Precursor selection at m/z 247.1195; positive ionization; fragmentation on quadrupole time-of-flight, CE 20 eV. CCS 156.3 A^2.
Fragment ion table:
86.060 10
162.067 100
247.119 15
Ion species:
[M+H-CH3OH]+
Formulas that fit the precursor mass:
C13H18N4O3 (+2.0 ppm), C10H19FN4O4 (-2.1 ppm), C11H20F2N4S (+2.7 ppm), C12H23ClN2O3 (-4.6 ppm), C8H18F4N4O2 (+6.6 ppm); 12 CHNOPSFCl formulas within 10 ppm
Molecular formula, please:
C13H18N4O3
Parent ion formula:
C12H15N4O2+
What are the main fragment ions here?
162.067 C8H8N3O+, 86.060 C4H8NO+
Best-matching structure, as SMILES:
COC1CN(C(=O)Nc2ccc(C3CC3)nn2)CCO1
